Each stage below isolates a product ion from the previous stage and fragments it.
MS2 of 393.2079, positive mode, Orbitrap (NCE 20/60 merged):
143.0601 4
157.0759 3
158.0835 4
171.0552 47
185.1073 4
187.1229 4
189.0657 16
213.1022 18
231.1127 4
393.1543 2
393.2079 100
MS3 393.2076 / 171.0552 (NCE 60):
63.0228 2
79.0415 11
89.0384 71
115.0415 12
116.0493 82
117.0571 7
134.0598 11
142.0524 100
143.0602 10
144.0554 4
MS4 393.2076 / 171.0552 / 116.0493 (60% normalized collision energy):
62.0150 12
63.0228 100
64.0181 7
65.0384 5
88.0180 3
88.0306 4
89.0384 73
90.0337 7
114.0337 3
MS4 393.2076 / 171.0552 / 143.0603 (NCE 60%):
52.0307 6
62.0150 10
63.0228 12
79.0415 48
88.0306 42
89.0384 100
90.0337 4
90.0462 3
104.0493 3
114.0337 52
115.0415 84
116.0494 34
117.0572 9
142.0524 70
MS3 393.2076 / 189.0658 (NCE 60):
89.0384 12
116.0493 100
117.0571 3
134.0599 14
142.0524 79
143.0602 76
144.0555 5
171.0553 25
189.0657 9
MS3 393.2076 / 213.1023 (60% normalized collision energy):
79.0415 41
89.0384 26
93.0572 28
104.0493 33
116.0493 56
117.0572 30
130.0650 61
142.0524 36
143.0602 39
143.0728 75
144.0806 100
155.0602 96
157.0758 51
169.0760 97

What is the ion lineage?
C23H26FN4O+, minus C13H19FN2 gives C10H7N2O+, minus C2HNO gives C8H6N+
C23H26FN4O+, minus C13H19FN2 gives C10H7N2O+, minus CO gives C9H7N2+
C23H26FN4O+, minus C10H13FN2 gives C13H13N2O+
Q: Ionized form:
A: [M+H]+
Q: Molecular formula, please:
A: C23H25FN4O
Q: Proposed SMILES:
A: CCCn1cc(-c2ccncc2)cc1C(=O)N1CCN(c2ccc(F)cc2)CC1
Q: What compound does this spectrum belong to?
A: 1-(4-FLUOROPHENYL)-4-[1-PROPYL-4-(PYRIDIN-4-YL)-1H-PYRROLE-2-CARBONYL]PIPERAZINE
